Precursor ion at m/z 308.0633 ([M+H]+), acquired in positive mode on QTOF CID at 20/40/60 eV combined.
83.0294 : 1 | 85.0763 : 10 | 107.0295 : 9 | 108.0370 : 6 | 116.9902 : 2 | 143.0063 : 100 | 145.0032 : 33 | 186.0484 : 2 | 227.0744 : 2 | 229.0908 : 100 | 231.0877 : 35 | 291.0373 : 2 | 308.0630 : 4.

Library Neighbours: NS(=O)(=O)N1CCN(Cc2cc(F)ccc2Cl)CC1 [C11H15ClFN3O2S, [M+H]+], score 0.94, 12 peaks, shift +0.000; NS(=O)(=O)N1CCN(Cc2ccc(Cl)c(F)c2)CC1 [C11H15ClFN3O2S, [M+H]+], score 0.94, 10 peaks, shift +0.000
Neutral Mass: 307.0558
Formula: C11H15ClFN3O2S
Fragments: 229.0908 C11H15ClFN2+; 143.0063 C7H5ClF+; 85.0763 C4H9N2+
Smiles: NS(=O)(=O)N1CCN(Cc2c(F)cccc2Cl)CC1
